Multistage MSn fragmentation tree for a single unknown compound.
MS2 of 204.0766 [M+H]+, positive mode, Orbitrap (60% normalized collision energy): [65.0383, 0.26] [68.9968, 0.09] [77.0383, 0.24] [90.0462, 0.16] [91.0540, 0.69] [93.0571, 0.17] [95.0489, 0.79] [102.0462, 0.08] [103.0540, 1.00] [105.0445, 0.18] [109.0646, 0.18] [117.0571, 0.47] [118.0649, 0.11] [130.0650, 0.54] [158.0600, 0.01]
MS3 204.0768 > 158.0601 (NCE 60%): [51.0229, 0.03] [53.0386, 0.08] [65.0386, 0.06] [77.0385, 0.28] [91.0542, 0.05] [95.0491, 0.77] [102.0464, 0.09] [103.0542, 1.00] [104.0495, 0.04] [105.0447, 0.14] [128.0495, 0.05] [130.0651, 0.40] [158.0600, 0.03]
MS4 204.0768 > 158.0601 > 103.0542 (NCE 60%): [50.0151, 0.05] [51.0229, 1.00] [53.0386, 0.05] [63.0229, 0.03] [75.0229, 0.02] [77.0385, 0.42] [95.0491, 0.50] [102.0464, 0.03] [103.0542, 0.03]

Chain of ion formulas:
C10H10N3O2+ -(H2N2O)-> C10H8NO+ -(C2HNO)-> C8H7+
formula: C10H9N3O2
smiles: Cc1cccc(-n2cc(C(=O)O)nn2)c1
